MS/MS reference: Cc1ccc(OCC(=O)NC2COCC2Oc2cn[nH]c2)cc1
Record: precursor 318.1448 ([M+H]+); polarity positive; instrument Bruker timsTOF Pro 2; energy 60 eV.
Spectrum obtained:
small, ≤ 5 %	111.056 [C5H7N2O+], 84.032 [C3H4N2O+], 80.050 [C5H6N+], 84.046 [C4H6NO+], 107.061 [C6H7N2+], 85.041 [C3H5N2O+]
medium, 5–30 %	77.039 [C6H5+], 97.040 [C4H5N2O+], 121.066 [C8H9O+], 93.071 [C7H9+], 121.041 [C6H5N2O+]
large, > 30 %	91.055 [C7H7+]
